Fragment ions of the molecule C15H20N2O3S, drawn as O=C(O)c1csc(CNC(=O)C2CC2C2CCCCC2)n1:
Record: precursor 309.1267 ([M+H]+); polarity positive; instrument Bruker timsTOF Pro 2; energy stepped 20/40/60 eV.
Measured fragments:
HIGH (above 30% of base peak): [91.0548 [C7H7+] 133.1016 [C10H13+] 151.1122 [C10H15O+] 309.1274 [C15H21N2O3S+]]
MID (5-30%): [79.0548 [C6H7+] 81.0703 [C6H9+] 105.0705 [C8H9+] 107.0859 [C8H11+]]
Collision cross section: 177.9
